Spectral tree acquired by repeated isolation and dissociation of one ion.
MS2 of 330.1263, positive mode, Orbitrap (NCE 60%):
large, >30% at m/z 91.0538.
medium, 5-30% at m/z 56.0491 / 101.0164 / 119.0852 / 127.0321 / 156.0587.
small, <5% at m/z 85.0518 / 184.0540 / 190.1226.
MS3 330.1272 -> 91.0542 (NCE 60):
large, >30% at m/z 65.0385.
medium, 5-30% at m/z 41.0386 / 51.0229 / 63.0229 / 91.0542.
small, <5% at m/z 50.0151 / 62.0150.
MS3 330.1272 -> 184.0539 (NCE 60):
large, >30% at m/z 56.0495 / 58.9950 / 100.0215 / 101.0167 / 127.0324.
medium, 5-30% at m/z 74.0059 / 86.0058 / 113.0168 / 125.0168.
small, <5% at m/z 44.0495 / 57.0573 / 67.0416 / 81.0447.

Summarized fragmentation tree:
C17H20N3O2S+ -(C10H13N3O2S)-> C7H7+
C17H20N3O2S+ -(C10H10O)-> C7H10N3OS+
ADDUCT	[M+H]+
FORMULA	C17H19N3O2S
SMILES	CCC(C(=O)N1CCN(c2nccs2)C(=O)C1)c1ccccc1
